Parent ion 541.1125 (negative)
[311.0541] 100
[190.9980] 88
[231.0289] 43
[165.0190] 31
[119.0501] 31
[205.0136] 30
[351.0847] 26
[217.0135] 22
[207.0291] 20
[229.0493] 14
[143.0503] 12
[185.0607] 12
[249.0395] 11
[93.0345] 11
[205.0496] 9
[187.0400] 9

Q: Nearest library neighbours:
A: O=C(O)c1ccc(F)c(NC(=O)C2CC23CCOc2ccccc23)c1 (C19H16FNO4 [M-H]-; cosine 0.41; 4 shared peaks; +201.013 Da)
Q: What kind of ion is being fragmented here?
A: [M-H]-
Q: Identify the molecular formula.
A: C30H22O10
Q: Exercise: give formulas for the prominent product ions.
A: 311.0541 C17H11O6-, 231.0289 C12H7O5-, 165.0190 C8H5O4-
Q: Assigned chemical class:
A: Biflavonoids and polyflavonoids
Q: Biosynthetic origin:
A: Shikimates and Phenylpropanoids > Flavonoids
Q: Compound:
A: Rhusflavone
Q: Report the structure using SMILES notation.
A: O=C1CC(c2ccc(O)cc2)Oc2cc(O)c(-c3c(O)cc(O)c4c3OC(c3ccc(O)cc3)CC4=O)c(O)c21
Q: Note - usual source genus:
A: Toxicodendron
Q: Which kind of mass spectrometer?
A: Orbitrap ID-X
Q: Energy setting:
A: 45% (normalized)
